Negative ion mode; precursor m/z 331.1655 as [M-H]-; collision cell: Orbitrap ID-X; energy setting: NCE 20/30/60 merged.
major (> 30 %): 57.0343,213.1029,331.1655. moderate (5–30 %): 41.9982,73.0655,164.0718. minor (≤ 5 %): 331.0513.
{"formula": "C18H24N2O4", "diagnostic_ions": "41.9982 = cyanate", "groups": "carboxylic acid; tertiary amine; carbamate; benzene ring; piperazine; pyrrolidine", "smiles": "CC(C)(C)OC(=O)N1CC2CC1C(C(=O)O)N2Cc1ccccc1"}
